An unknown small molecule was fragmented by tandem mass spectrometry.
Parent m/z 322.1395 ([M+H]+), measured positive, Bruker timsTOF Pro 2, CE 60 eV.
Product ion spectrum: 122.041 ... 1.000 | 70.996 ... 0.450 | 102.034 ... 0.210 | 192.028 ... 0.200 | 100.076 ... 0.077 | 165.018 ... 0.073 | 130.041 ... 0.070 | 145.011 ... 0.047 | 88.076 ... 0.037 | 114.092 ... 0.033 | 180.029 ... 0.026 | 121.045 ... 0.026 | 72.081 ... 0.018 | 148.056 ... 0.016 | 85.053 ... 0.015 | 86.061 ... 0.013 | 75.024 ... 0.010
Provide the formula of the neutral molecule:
C16H20FN3OS
Structure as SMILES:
CN1CCOC(CNCc2csc(-c3ccccc3F)n2)C1
